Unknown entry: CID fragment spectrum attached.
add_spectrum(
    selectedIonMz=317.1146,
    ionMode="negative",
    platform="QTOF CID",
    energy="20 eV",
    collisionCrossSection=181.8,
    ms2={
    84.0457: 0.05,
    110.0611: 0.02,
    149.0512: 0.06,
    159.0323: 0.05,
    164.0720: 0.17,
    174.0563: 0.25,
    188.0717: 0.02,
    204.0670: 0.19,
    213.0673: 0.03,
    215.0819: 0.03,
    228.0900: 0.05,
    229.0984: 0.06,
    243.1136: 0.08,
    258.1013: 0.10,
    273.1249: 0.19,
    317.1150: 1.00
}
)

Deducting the [M-H]- adduct from the precursor gives 317.1146 + 1.0073 = 318.1219 Da.
57 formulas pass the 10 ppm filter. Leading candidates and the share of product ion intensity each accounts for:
C16H18N2O5 +1.0 ppm, 86%
C14H20F2N2O2S +1.6 ppm, 74%
C10H19N6O4P +4.2 ppm, 76%
C9H15FN8O4 +5.8 ppm, 82%
Most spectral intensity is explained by C16H18N2O5; it sits at +1.0 ppm with RDBE 9.
What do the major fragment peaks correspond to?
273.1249 C15H17N2O3-, loss of carbon dioxide (CO2)
258.1013 C14H14N2O3-, loss of C2H3O2
243.1136 C14H15N2O2-, loss of C2H2O3
229.0984 C13H13N2O2-, loss of C3H4O3
215.0819 C12H11N2O2-, loss of C4H6O3
174.0563 C10H8NO2-, loss of C6H9NO3
159.0323 C9H5NO2-, loss of C7H12NO3
84.0457 C4H6NO-, loss of C12H11NO4
Fragmentation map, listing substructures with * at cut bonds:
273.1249 *C1COCCN1Cc1ncc(-c2ccc(OC)cc2)o1
258.1013 *Oc1ccc(-c2cnc(CN3CCOCC3*)o2)cc1
243.1136 *c1ccc(-c2cnc(CN3CCOCC3*)o2)cc1
229.0984 *CCN(*)Cc1ncc(-c2ccc(OC)cc2)o1
Final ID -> COc1ccc(-c2cnc(CN3CCOCC3C(=O)O)o2)cc1 | C16H18N2O5
The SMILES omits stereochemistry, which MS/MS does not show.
